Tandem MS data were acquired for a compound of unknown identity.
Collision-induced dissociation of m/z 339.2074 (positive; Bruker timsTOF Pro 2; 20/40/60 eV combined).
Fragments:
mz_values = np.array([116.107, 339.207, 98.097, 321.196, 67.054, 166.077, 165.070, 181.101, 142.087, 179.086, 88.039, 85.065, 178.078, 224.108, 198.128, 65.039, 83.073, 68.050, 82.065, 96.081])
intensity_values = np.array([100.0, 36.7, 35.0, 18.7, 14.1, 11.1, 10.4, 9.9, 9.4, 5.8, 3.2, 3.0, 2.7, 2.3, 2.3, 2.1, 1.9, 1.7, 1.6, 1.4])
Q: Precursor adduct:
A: [M+H]+
Q: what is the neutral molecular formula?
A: C21H26N2O2
Q: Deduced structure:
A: CN(CC1CC(O)C1)C(=O)NCCc1cccc(-c2ccccc2)c1
